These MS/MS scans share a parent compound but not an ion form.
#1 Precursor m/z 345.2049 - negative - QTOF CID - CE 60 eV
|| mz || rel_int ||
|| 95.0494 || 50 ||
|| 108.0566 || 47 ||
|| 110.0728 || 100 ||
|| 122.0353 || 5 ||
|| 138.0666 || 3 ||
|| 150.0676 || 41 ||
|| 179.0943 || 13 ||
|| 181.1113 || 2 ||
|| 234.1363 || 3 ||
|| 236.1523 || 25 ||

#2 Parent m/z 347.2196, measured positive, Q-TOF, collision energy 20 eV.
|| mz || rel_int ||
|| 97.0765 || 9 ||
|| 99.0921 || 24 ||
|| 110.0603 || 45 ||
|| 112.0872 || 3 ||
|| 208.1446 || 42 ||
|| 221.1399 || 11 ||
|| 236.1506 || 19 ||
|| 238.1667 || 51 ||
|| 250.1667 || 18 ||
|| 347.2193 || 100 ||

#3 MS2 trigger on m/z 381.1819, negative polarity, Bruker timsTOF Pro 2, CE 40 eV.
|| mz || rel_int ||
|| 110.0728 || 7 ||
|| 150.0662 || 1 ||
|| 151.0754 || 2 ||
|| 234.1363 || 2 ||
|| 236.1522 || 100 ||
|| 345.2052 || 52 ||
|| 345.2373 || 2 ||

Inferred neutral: 346.2122 from 345.2049 as [M-H]-, 346.2123 from 347.2196 as [M+H]+, 346.2125 from 381.1819 as [M+Cl]-
{"formula": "C17H26N6O2", "fragments": "from the [M+Cl]- precursor, 345.2052 C17H25N6O2-; 236.1522 C11H18N5O-; 110.0728 C5H8N3-", "smiles": "Cc1cc(NC(=O)CN2CCN(Cc3c(C)noc3C)CC2)n(C)n1"}
